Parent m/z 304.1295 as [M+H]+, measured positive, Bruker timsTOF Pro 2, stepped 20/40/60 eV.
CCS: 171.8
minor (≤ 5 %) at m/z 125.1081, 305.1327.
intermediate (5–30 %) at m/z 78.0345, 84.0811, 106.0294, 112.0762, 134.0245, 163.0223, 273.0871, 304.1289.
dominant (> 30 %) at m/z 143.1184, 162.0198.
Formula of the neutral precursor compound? C15H17N3O4. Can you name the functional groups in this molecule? amide; benzene ring; piperidine. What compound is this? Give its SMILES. CNC(=O)C1CCCN(C(=O)c2ccc3oc(=O)[nH]c3c2)C1.
